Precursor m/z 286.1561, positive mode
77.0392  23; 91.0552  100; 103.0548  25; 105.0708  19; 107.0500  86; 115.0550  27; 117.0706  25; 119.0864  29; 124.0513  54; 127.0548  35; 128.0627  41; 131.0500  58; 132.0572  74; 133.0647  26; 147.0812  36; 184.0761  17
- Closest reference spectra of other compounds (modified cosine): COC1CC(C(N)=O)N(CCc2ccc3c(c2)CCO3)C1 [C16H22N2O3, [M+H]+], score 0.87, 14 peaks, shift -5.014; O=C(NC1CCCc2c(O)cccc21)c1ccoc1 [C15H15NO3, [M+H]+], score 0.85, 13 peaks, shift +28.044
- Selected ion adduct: [M+H]+
- Uncharged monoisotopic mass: 285.1477
- Which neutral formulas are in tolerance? C15H24ClNO2 (-2.6 ppm), C16H19N3O2 (+3.8 ppm), C13H23ClF3N (+6.0 ppm), C11H20ClN7 (+6.8 ppm); 21 CHNOPSFCl formulas within 10 ppm
- Anyone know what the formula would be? C16H19N3O2
- Peak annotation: 147.0812 C10H11O+; 132.0572 C7H6N3+; 131.0500 C9H7O+; 128.0627 C10H8+; 127.0548 C10H7+; 124.0513 C5H6N3O+; 107.0500 C7H7O+; 91.0552 C7H7+
- Assigned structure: CCOc1cc(N2CCc3ccc(O)cc3CC2)ncn1
- Instrument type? Bruker timsTOF Pro 2
- Which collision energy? 60 eV
